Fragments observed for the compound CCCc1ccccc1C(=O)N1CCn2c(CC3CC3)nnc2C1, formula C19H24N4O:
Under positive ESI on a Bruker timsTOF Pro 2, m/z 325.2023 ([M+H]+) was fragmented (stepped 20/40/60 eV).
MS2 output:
91.0550 = 18
117.0704 = 4
119.0860 = 6
127.0547 = 8
128.0625 = 22
129.0704 = 67
147.0809 = 40
325.2031 = 100
CCS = 181.7
